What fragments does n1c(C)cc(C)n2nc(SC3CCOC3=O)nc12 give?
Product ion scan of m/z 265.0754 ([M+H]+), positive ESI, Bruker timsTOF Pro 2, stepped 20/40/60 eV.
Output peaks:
107.0614 <130>
134.0723 <241>
148.0758 <40>
149.0834 <124>
180.0488 <171>
181.0556 <119>
207.0709 <602>
219.0705 <45>
265.0767 <1000>
